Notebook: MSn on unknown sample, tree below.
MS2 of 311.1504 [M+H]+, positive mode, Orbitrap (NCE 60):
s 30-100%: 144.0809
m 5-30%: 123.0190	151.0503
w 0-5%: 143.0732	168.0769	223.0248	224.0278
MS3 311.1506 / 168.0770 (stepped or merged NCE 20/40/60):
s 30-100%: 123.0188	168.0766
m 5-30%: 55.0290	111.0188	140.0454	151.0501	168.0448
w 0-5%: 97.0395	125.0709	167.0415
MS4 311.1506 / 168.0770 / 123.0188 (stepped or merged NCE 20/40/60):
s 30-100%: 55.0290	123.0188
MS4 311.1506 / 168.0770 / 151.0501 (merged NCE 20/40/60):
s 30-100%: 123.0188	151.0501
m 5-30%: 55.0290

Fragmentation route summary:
C17H19N4O2+, minus C10H9N gives C7H10N3O2+, minus C2H7N gives C5H3N2O2+
C17H19N4O2+, minus C10H9N gives C7H10N3O2+, minus H3N gives C7H7N2O2+
- Which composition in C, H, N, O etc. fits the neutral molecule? C17H18N4O2
- SMILES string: Cc1cc2cc(CNC(=O)c3cnn4c3OCCC4)ccc2[nH]1
